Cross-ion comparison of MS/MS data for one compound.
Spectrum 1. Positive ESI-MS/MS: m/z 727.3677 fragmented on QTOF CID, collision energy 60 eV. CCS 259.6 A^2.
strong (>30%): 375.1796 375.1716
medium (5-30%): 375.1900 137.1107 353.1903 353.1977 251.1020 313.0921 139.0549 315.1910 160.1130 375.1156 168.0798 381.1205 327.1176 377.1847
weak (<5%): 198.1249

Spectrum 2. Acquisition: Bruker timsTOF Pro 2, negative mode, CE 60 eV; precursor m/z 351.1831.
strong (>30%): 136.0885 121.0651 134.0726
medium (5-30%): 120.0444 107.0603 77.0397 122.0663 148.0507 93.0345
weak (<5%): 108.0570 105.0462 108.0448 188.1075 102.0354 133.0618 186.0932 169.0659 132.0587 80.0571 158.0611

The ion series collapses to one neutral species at 352.1892 from 727.3677 as [2M+Na]+; 352.1904 from 351.1831 as [M-H]-.
Formula: C20H24N4O2
Fragments: from the [M-H]- precursor, 136.0885 C7H10N3-; 134.0726 C7H8N3-; 120.0444 C7H6NO-; 107.0603 C6H7N2-; 77.0397 C6H5-
Smiles: Cn1nc2c(c1NC(=O)C1CCN(C(=O)c3ccccc3)CC1)CCC2
Name: 1-benzoyl-N-{2-methyl-2H,4H,5H,6H-cyclopenta[c]pyrazol-3-yl}piperidine-4-carboxamide
